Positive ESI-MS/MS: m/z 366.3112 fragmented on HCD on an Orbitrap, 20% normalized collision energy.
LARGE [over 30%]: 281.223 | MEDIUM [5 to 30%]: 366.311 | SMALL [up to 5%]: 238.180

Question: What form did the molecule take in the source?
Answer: [M+H]+
Question: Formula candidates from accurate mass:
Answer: C21H39N3O2 (-0.8 ppm), C16H40ClN7 (+1.5 ppm), C14H39N9S (-2.7 ppm), C14H36FN9O (+3.4 ppm), C18H40FN3O3 (-4.0 ppm)
Question: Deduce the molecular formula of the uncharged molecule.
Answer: C21H39N3O2
Question: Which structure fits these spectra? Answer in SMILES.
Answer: CCC(OC1CCCC1)C(=O)NCC1(N2CCCCC2)CCN(C)CC1
